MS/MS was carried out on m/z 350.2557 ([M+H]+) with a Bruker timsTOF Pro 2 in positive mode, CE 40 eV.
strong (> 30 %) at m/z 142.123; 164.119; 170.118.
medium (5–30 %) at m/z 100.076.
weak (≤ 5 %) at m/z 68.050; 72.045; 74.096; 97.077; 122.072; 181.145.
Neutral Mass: 349.2478
Precursor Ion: C18H32N5O2+
Fragments: 170.118 C9H16NO2+, 164.119 C9H14N3+, 142.123 C8H16NO+, 100.076 C5H10NO+
Formula: C18H31N5O2
Rdbe: 6
Groups: amide
Smiles: CCN(CC)C(=O)CCCC(=O)NC1CCCn2nc(C(C)C)nc21
